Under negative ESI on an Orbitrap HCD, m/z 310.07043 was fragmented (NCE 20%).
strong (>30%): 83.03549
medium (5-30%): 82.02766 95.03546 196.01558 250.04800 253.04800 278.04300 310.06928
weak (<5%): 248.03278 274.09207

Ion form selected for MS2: [M-H]-
Fragmentation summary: 278.04300 C11H9ClN5O2-, 250.04800 C10H9ClN5O-, 83.03549 C2H3N4-
What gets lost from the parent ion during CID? CH4O (methanol) to 278.04300
State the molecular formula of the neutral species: C12H14ClN5O3
double_bond_equivalents: 8
Propose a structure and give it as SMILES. n1cn[nH]c1NCc1cc(Cl)c(OCC(N)=O)c(OC)c1
Which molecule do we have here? 2-{2-chloro-6-methoxy-4-[(1H-1,2,4-triazol-3-ylamino)methyl]phenoxy}acetamide
